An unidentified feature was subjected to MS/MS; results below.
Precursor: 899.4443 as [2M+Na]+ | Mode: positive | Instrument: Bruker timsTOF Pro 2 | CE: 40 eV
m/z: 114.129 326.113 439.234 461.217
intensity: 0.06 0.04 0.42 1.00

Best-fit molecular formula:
C24H30N4O4
Molecular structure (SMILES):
CC1CCCC(C)N1C(=O)Cn1nc2c(cc1=O)CN(C(=O)OCc1ccccc1)CC2
